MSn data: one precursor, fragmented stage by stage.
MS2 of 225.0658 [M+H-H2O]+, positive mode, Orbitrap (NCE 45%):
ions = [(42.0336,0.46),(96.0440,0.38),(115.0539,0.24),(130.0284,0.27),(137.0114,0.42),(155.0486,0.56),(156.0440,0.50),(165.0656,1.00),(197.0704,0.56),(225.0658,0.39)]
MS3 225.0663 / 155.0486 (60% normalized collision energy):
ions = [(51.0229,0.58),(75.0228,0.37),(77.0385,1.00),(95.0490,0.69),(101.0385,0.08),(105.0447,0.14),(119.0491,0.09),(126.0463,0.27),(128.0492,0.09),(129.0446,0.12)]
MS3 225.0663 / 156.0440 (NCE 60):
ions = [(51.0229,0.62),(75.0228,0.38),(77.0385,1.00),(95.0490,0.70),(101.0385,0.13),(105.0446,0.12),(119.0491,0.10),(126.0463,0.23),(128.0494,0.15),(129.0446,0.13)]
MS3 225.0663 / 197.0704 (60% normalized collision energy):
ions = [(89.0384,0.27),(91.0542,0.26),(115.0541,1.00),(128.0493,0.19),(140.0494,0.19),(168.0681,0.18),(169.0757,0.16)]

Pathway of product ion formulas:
C13H9N2O2+, minus CO gives C12H9N2O+
What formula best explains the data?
C13H10N2O3
Structure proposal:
Cn1cc(C(=O)O)c(-c2coc3ccccc23)n1
